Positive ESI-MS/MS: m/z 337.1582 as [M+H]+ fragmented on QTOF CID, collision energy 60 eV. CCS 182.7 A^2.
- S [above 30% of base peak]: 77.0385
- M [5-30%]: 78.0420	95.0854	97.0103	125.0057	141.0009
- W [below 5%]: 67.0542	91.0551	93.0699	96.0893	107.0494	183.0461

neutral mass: 336.1508
precursor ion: C17H25N2O3S+
fragments: 141.0009 C6H5O2S+, 125.0057 C6H5OS+, 77.0385 C6H5+
diagnostic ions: 77.0385 = phenyl
formula: C17H24N2O3S
rdbe: 7
groups: urea; benzene ring
smiles: C1CC2CC1CC2NC(=O)NCCCS(=O)(=O)c1ccccc1
